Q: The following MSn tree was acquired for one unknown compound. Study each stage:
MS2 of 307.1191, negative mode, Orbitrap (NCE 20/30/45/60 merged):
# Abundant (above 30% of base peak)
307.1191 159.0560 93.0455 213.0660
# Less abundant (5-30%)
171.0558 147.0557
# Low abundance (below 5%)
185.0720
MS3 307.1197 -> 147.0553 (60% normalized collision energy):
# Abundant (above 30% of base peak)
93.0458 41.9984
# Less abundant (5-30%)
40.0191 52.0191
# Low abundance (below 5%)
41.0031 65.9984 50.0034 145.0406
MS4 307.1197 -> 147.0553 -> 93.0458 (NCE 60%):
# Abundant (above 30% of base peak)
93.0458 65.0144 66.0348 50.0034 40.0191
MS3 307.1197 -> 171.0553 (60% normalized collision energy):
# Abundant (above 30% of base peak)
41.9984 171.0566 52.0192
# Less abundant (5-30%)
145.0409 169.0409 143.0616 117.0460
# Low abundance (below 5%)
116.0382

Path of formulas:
C17H15N4O2- -(C9H8N2O)-> C8H7N2O- -(C3H2O)-> C5H5N2-
C17H15N4O2- -(C7H8N2O)-> C10H7N2O-
1. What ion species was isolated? [M-H]-
2. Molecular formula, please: C17H16N4O2
3. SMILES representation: O=C(CCCc1nc(=O)c2ccccc2[nH]1)Nc1ccncc1
